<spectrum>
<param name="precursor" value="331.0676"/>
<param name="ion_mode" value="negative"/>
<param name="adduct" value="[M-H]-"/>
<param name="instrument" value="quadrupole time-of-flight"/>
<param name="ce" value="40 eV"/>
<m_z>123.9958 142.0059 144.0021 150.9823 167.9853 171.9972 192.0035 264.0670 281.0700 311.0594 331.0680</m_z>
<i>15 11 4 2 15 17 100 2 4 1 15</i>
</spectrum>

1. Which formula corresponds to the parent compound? C14H15ClF2N2O3
2. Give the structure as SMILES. FC(F)Oc1cc(NC(=O)CN2CCCCC2=O)ccc1Cl
